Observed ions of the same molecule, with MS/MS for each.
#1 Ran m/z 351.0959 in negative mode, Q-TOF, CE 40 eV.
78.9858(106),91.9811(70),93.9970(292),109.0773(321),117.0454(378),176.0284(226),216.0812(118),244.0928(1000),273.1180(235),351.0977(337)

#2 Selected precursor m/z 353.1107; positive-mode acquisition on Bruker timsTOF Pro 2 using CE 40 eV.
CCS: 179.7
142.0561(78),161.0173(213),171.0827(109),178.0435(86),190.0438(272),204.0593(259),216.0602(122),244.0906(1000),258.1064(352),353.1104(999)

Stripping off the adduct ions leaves 352.1032 from 351.0959 as [M-H]-; 352.1034 from 353.1107 as [M+H]+.
formula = C15H20N4O2S2
fragments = from the [M+H]+ precursor, 258.1064 C14H16N3S+; 244.0906 C13H14N3S+; 204.0593 C10H10N3S+; 190.0438 C9H8N3S+; 161.0173 C8H5N2S+
smiles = CS(=O)(=O)NCC1CCCN(c2nnc(-c3ccccc3)s2)C1
